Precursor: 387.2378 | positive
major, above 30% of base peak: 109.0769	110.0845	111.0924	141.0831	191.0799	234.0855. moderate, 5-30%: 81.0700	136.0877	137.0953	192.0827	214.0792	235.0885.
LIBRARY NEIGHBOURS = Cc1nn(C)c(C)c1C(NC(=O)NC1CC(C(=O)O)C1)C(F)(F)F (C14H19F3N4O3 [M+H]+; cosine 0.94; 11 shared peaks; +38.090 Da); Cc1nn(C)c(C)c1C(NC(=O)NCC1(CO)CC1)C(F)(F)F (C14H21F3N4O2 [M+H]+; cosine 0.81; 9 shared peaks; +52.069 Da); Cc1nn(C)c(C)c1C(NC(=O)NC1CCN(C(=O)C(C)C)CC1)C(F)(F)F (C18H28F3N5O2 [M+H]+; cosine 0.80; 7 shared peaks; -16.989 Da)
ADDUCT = [M+H]+
FORMULA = C19H29F3N4O
PRECURSOR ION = C19H30F3N4O+
SMILES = Cc1nn(C)c(C)c1C(NC(=O)N1CCCC1CC1CCCC1)C(F)(F)F
INSTRUMENT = Bruker timsTOF Pro 2
COLLISION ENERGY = 60 eV
CCS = 192.9
